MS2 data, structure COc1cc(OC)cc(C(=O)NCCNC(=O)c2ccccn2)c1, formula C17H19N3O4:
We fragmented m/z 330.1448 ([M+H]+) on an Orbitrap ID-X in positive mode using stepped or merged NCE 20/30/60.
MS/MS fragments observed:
122.0359 29
148.0868 51 C8H10N3+
149.0708 20 C8H9N2O+
155.0699 44
165.0546 100 C9H9O3+
208.0969 15 C11H14NO3+
312.1346 11 C17H18N3O3+
330.1449 20 C17H20N3O4+
